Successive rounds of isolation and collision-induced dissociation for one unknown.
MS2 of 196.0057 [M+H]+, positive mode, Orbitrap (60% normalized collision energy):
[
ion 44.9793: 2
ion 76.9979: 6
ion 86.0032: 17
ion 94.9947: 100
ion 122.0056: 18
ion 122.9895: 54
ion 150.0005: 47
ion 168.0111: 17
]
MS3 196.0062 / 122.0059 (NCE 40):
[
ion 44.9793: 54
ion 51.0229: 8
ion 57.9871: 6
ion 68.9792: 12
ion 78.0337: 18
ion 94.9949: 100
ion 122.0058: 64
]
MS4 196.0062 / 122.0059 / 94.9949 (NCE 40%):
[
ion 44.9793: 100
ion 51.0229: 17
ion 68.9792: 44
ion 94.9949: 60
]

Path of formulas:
C8H6NO3S+, minus C2H2O3 gives C6H4NS+, minus CHN gives C5H3S+
formula: C8H5NO3S
smiles: O=C(O)c1cc2ccsc2c(=O)[nH]1
